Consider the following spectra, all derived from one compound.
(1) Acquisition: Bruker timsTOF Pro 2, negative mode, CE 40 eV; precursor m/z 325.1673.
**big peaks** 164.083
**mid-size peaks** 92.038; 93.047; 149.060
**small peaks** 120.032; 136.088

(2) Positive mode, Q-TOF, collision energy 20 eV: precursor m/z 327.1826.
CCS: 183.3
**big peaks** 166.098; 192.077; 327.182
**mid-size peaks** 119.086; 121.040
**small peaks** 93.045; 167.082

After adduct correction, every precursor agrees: 326.1746 from 325.1673 as [M-H]-; 326.1753 from 327.1826 as [M+H]+.
Chemical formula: C18H22N4O2
Interpreted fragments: from the [M+H]+ precursor, 192.077 C9H10N3O2+; 166.098 C8H12N3O+; 121.040 C6H5N2O+; 119.086 C9H11+
Which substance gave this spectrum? 4-({[(2-ethylphenyl)methyl]carbamoyl}amino)-N,N-dimethylpyridine-2-carboxamide
Putative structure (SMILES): n1ccc(NC(=O)NCc2ccccc2CC)cc1C(=O)N(C)C
